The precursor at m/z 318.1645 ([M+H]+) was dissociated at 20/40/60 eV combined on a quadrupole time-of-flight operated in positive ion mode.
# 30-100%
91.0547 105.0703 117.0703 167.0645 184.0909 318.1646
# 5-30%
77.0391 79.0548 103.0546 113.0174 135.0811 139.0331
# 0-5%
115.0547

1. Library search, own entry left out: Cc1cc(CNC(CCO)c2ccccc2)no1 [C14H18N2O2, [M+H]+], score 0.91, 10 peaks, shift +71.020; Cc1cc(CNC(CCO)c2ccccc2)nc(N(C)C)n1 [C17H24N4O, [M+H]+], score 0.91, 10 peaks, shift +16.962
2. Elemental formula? C17H23N3OS
3. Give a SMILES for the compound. OCCC(NC1CCN(c2nccs2)CC1)c1ccccc1
